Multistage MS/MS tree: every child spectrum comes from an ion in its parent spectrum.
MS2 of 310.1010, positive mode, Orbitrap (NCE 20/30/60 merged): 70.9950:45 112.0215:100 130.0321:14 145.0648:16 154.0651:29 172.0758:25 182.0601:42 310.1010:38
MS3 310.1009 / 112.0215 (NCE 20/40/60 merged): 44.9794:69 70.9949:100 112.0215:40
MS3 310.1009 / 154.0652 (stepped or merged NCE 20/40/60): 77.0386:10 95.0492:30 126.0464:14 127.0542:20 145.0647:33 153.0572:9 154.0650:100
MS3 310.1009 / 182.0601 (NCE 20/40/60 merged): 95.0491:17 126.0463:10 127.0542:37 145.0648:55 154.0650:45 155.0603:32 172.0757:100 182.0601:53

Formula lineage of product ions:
C17H16N3OS+, minus C12H10N2O gives C5H6NS+
C17H16N3OS+, minus C6H8N2OS gives C11H8N+
C17H16N3OS+, minus C5H8N2S gives C12H8NO+
{"adduct": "[M+H]+", "formula": "C17H15N3OS", "smiles": "s1cc(CNC(=O)c2cncc(-c3ccccc3)c2)nc1C"}
